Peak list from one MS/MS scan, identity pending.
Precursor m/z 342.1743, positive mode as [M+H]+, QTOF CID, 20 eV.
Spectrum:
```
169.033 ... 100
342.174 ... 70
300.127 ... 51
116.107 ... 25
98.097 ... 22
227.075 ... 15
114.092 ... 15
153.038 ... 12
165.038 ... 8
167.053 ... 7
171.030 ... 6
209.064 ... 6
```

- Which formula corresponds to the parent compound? C17H27NO4S
- In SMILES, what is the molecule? CCCOc1cc(C)c(C)cc1S(=O)(=O)N1CC(C)OC(C)C1
